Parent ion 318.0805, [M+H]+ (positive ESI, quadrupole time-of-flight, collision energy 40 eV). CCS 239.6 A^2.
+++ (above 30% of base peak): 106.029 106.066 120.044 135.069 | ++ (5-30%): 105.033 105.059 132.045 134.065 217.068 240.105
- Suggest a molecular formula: C16H15NO4S
- Predicted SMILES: O=S(=O)(c1ccc2c(c1)CCO2)N1CCOc2ccccc21
- Name: 4-(2,3-dihydro-1-benzofuran-5-sulfonyl)-3,4-dihydro-2H-1,4-benzoxazine
